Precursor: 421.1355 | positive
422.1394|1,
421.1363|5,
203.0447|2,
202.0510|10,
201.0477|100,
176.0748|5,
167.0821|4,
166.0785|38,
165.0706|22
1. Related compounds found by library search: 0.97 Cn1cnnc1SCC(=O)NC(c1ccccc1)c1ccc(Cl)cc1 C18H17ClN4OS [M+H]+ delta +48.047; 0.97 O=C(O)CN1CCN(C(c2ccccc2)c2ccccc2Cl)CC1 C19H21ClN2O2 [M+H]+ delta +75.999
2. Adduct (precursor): [M+H]+
3. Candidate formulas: C21H25ClN2O3S (+1.9 ppm), C14H19ClF6N6 (+4.4 ppm), C12H22ClN10O3P (-4.8 ppm), C11H25FN6O6S2 (+5.0 ppm), C14H21F5N4O3S (+6.6 ppm); 214 CHNOPSFCl formulas within 10 ppm
4. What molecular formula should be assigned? C21H25ClN2O3S
5. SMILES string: CCN(CC(=O)NC(c1ccccc1)c1ccc(Cl)cc1)C1CCS(=O)(=O)C1
6. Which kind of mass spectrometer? Bruker timsTOF Pro 2
7. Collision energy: 20/40/60 eV combined
8. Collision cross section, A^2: 201.3
